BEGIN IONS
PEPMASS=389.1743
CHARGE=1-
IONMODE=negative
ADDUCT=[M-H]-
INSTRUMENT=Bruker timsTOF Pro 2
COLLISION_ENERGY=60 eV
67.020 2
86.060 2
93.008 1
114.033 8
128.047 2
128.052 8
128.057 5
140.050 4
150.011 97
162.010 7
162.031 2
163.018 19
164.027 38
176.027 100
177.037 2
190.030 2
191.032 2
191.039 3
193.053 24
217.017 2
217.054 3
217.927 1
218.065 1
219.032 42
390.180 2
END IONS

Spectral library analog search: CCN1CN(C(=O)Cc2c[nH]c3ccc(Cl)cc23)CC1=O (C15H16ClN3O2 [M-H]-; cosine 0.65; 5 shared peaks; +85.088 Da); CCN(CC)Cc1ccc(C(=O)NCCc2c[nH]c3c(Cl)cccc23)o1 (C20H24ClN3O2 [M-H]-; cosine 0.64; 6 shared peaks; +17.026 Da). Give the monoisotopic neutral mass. 390.1823. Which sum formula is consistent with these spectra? C20H27ClN4O2. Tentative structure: O=C(NCCc1c[nH]c2cc(Cl)ccc12)N1CCCC1CN1CCOCC1.
